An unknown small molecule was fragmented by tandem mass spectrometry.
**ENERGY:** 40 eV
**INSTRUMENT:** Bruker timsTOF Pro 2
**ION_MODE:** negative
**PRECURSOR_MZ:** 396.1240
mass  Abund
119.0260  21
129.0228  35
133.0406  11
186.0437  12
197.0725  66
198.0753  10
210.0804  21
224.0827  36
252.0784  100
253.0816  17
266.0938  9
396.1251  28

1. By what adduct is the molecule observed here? [M-H]-
2. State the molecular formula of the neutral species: C20H20ClN5O2
3. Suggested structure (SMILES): Cc1nn(CC(=O)NCc2ccc(C(=O)Nc3ccncc3)cc2)c(C)c1Cl
